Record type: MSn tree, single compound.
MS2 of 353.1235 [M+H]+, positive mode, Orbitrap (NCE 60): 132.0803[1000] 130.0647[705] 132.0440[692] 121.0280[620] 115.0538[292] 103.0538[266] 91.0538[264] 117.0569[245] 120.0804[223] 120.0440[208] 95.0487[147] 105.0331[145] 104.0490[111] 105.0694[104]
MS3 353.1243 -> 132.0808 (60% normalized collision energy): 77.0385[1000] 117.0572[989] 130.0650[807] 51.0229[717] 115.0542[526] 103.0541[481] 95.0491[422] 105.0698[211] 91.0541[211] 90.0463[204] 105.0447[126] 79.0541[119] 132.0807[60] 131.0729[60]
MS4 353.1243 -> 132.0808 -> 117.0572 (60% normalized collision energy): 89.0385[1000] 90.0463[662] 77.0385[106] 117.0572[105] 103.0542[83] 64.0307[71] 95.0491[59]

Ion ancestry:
C18H17N4O4+ -(C9H7N3O4)-> C9H10N+ -(CH3)-> C8H7N+
{"formula": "C18H16N4O4", "smiles": "O=C(Cn1nnc2ccccc2c1=O)NC(Cc1ccccc1)C(=O)O", "name": "(2S)-2-[[2-(4-oxo-1,2,3-benzotriazin-3-yl)acetyl]amino]-3-phenylpropanoic acid"}
